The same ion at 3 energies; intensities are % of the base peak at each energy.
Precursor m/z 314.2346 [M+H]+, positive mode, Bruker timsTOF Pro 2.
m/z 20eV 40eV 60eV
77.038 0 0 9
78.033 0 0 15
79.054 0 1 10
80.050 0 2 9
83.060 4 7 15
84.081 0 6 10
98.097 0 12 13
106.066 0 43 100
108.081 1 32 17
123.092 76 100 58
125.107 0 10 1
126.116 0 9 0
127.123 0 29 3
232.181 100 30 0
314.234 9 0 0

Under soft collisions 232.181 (C14H22N3+) leads; under hard collisions 106.066 (C7H8N+) leads.
Formula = C18H27N5
Smiles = CCC(c1nccn1C)N1CCN(C(C)c2cccnc2)CC1
